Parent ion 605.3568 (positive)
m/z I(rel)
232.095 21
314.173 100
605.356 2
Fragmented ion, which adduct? [2M+Na]+
Formula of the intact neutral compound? C17H25NO3
Substructures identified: ester, amide
Top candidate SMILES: O=C(CNC(=O)C1C2C3CCC(C3)C12)OC1CCCCC1
Instrument: Bruker timsTOF Pro 2
Collision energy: 20/40/60 eV combined
CCS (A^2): 258.6
